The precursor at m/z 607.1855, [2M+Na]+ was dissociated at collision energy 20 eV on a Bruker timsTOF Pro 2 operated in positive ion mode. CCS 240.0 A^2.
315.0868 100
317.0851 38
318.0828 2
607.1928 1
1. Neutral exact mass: 292.0979
2. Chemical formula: C15H17ClN2O2
